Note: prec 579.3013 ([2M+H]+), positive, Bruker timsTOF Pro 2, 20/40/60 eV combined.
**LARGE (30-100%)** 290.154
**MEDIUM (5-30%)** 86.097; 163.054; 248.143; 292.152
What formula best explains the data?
C12H23N3O3S
State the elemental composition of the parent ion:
C24H47N6O6S2+
Major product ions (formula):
86.097 C5H12N+
Rings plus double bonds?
3
Translate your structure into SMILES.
CC(=O)N1CCCN(S(=O)(=O)N2CCCCC2)CC1
